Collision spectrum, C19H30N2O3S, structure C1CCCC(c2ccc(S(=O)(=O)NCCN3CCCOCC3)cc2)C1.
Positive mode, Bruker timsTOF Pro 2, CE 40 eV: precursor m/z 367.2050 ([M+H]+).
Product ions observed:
84.082 8
86.097 9
91.055 6
100.076 29
114.092 17
128.107 100
159.118 29
187.123 29
223.079 27
266.122 32
339.175 7
367.206 55
